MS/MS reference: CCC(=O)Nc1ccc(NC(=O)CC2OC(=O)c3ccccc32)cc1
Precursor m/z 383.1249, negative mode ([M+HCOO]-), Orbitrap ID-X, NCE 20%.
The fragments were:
147.0449 : 24 C9H7O2- / 293.1299 : 2 C18H17N2O2- / 294.1138 : 8 C18H16NO3- / 295.1090 : 9 C17H15N2O3- / 337.1195 : 100 C19H17N2O4-
